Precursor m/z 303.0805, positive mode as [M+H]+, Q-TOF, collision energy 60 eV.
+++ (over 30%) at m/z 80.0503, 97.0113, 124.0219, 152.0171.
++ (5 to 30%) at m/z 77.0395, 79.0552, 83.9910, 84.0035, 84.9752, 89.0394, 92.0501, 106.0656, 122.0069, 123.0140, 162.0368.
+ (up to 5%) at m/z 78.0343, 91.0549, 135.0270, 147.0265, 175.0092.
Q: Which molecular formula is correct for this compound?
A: C15H14N2O3S
Q: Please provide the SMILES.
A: O=C(O)Cc1cccc(NC(=O)c2csc(C3CC3)n2)c1
